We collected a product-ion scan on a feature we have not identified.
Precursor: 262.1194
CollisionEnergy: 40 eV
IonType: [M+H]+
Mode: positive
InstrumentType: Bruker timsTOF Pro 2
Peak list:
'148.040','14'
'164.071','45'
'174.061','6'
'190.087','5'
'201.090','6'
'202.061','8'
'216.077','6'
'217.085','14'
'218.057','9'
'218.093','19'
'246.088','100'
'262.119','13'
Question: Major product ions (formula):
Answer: 246.088 C12H12N3O3+, 218.093 C11H12N3O2+, 218.057 C10H8N3O3+
Question: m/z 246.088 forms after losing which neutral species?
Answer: CH4
Question: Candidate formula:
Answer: C13H15N3O3
Question: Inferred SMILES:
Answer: COc1ccc(-c2nnc3n2CCOC3)cc1OC
